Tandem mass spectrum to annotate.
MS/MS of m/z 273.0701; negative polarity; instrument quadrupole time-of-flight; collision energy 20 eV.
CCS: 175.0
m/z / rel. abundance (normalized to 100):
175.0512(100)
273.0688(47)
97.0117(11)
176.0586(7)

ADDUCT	[M-H]-
PRECURSOR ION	C14H13N2O2S-
FORMULA	C14H14N2O2S
RDBE	9
SMILES	CC(=O)Nc1cccc(NC(=O)c2sccc2C)c1
